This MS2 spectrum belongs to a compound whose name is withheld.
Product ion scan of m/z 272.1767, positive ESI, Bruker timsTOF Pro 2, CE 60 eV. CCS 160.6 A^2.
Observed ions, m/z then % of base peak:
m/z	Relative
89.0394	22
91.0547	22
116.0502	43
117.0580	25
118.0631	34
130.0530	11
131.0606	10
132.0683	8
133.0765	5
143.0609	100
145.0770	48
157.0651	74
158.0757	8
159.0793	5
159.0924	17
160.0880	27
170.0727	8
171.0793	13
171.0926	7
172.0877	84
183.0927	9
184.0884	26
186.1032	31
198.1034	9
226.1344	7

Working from [M+H]+: M = 272.1767 - 1.0073 = 271.1694 Da.
10 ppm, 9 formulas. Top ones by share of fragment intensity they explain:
C8H23ClFN7 +2.5 ppm, 15%
C16H21N3O +3.5 ppm, 93%
C11H21F4N3 +8.3 ppm, 16%
C9H18FN9 +9.2 ppm, 47%
C16H21N3O (+3.5 ppm, RDBE 8) gives the best fit to the product ions.
Reading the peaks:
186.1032 C11H12N3+, loss of C5H10O
184.0884 C11H10N3+, loss of C5H12O
172.0877 C10H10N3+, loss of C6H12O
160.0880 C9H10N3+, loss of C7H12O
145.0770 C9H9N2+, loss of C7H13NO
143.0609 C9H7N2+, loss of C7H15NO
91.0547 C7H7+, loss of C9H15N3O
Correct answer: n1cnc(N2CCCC(CCO)C2)c2cc(C)ccc12 with formula C16H21N3O
